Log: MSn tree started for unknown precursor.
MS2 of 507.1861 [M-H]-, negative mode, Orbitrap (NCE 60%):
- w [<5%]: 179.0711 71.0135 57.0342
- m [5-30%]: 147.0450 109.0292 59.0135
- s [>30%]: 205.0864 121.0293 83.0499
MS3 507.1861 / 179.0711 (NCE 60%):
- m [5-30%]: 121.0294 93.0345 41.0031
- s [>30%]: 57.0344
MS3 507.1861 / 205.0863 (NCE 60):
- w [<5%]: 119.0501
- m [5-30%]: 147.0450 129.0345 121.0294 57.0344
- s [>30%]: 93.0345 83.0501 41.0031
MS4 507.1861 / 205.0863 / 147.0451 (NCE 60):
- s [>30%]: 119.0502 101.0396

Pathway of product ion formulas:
C25H31O11-, minus C15H20O8 gives C10H11O3-
C25H31O11-, minus C13H18O8 gives C12H13O3-, minus C3H6O gives C9H7O2-
formula	C25H32O11
class	Phenylpropanoids and polyketides > Diarylheptanoids > Linear diarylheptanoids
np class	Shikimates and Phenylpropanoids; Diarylheptanoids; Linear diarylheptanoids
smiles	O=C(CCc1ccc(O)c(O)c1)CC(CCc1ccc(O)c(O)c1)OC1OC(CO)C(O)C(O)C1O
name	Hirsutanonol5-O-glucoside
main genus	Alnus
